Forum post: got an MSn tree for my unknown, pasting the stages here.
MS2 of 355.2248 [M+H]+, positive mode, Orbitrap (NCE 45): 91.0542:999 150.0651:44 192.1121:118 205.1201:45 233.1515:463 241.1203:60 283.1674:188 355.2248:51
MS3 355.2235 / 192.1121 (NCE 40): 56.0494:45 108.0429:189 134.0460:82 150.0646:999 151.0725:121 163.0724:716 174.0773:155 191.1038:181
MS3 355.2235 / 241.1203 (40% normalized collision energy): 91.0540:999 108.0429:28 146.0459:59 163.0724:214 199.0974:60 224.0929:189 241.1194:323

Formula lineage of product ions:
C19H27N6O+, minus C7H14O gives C12H13N6+
What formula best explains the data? C19H26N6O. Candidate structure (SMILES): CCCn1cnc2c(NCc3ccccc3)nc(NC(CC)CO)nc21. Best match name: Ca2+ channel agonist 1.
